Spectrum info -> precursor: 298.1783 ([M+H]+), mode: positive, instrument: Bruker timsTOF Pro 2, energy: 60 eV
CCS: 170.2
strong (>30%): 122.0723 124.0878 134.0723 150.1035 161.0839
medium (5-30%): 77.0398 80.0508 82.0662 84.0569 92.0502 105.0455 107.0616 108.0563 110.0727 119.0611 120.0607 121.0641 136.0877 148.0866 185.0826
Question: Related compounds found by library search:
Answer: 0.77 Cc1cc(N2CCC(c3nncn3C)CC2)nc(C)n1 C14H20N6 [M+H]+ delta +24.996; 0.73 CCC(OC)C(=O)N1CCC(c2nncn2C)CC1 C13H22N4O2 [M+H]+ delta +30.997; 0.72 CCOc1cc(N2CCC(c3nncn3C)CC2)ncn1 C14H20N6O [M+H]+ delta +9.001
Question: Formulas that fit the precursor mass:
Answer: C15H19N7 (+2.8 ppm), C14H24ClN5 (-3.4 ppm), C11H27N3O4S (-4.1 ppm), C12H23N7S (-8.6 ppm); 20 CHNOPSFCl formulas within 10 ppm
Question: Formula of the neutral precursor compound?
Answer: C15H19N7
Question: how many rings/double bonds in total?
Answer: 10
Question: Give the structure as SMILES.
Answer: Cc1nnc(N2CCC(c3nncn3C)CC2)c(C#N)c1C
